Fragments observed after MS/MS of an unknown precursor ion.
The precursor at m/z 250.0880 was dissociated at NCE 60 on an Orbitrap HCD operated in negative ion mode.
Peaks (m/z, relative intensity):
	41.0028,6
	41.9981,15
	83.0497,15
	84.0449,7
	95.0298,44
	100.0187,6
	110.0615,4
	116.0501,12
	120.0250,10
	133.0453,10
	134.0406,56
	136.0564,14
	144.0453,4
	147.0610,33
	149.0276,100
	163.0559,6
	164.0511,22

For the [M-H]- case the neutral comes to 250.0880 + 1.0073 = 251.0953 Da.
10 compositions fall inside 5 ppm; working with C13H14FNO3 (-2.0 ppm; RDBE 7).
Proposed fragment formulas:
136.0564 C8H7FN-, loss of C5H6O3
134.0406 C8H5FN-, loss of C5H8O3
120.0250 C7H3FN-, loss of C6H10O3
116.0501 C8H6N-, loss of C5H7FO3
95.0298 C6H4F-, loss of C7H9NO3
83.0497 C5H7O-, loss of C8H6FNO2
41.9981 CNO-, loss of C12H13FO2; cyanate
ID: CN(Cc1ccc(F)cc1)C(=O)C1(C(=O)O)CC1  FORMULA: C13H14FNO3
